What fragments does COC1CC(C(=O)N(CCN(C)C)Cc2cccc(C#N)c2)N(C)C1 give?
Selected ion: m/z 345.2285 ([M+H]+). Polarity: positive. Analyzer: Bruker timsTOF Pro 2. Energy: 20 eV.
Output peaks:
msms <- data.frame(mz = c(82.065, 114.092, 187.087, 300.171, 345.229),
  intensity = c(0.079, 1.000, 0.062, 0.099, 0.315),
  assignment = c("C5H8N+", "C6H12NO+", "C11H11N2O+", "C17H22N3O2+", "C19H29N4O2+"))
